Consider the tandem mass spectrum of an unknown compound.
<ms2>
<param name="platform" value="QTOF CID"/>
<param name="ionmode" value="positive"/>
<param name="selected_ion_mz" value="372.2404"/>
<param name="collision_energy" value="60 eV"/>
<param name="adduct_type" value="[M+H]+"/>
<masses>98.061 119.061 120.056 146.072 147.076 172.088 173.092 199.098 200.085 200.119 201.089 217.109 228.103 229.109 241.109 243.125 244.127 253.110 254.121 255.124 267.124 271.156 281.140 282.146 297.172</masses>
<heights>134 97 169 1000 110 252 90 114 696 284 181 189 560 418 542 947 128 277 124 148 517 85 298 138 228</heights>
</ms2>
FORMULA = C20H29N5O2
SMILES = [nH]1c(-c2ccc(N3CCN(CCOC)C(CC)C3)nc2)nc(CC)cc1=O
